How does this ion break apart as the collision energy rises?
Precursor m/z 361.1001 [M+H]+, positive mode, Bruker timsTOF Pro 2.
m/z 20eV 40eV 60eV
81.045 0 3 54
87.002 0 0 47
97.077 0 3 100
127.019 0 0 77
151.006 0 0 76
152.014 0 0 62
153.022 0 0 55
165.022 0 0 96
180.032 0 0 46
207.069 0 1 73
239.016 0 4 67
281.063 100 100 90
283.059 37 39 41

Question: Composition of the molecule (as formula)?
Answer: C16H17ClN6S
Question: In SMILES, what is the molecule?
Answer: [nH]1cc(CSc2nnc(N3CCCC3)n2-c2cccc(Cl)c2)cn1
Question: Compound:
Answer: 4-(3-chlorophenyl)-3-{[(1H-pyrazol-4-yl)methyl]sulfanyl}-5-(pyrrolidin-1-yl)-4H-1,2,4-triazole
